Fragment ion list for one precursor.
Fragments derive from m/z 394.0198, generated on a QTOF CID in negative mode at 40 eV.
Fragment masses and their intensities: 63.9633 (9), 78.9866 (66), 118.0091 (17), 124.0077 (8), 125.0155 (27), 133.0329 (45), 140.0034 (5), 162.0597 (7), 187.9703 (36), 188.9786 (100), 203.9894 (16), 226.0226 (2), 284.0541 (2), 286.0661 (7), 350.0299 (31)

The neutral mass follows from [M-H]- as 394.0198 + 1.0073 = 395.0271 Da.
201 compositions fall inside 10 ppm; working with C14H18ClNO6S2 (+1.7 ppm; RDBE 6).
Explaining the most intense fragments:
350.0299 C13H17ClNO4S2-, loss of carbon dioxide (CO2)
203.9894 C7H7ClNO2S-, loss of C7H10O4S
188.9786 C7H6ClO2S-, loss of C7H11NO4S
133.0329 C5H9O2S-, loss of C9H8ClNO4S
125.0155 C7H6Cl-, loss of C7H11NO6S2
118.0091 C4H6O2S-, loss of C10H11ClNO4S
78.9866 CH3O2S-, loss of C13H14ClNO4S
Best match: 3-chloro-5-{[3-(methanesulfonylmethyl)pyrrolidin-1-yl]sulfonyl}-2-methylbenzoic acid (C14H18ClNO6S2), SMILES Cc1c(Cl)cc(S(=O)(=O)N2CCC(CS(C)(=O)=O)C2)cc1C(=O)O
Can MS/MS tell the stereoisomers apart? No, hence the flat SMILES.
